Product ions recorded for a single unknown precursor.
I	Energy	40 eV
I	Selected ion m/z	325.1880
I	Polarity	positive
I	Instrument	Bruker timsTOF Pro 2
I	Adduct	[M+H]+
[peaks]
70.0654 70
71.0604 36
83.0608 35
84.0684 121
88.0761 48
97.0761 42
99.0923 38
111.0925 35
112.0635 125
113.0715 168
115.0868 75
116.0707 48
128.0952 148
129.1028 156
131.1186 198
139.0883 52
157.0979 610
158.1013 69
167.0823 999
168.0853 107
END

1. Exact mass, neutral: 324.1798
2. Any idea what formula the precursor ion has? C15H25N4O4+
3. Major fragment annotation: 167.0823 C8H11N2O2+; 157.0979 C7H13N2O2+; 131.1186 C6H15N2O+
4. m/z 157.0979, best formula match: C7H13N2O2+
5. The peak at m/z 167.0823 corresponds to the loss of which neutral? C7H14N2O2
6. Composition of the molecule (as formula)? C15H24N4O4
7. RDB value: 6
8. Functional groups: amide, alcohol, tertiary amine, piperazine
9. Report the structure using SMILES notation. CC(C)(C)c1cc(NC(=O)C(=O)N2CCN(CCO)CC2)no1
